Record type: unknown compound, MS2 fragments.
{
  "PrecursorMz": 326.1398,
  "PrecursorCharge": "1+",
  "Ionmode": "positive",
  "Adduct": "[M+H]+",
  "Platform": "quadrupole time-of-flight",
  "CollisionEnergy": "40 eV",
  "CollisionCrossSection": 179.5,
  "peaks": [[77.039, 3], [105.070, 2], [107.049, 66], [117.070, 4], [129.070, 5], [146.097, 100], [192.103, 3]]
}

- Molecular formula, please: C19H19NO4
- Inferred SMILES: O=C(Cc1ccc(O)cc1)N1CCC(C(=O)O)(c2ccccc2)C1
- Annotated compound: 1-[2-(4-hydroxyphenyl)acetyl]-3-phenylpyrrolidine-3-carboxylic acid
